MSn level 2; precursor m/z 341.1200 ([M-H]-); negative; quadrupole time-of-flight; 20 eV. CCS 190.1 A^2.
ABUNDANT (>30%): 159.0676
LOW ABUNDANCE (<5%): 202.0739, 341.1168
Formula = C16H18N6OS
Precursor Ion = C16H17N6OS-
Smiles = Cc1cnc(C(C)CNC(=O)Nc2ccc(-n3cccn3)nc2)s1
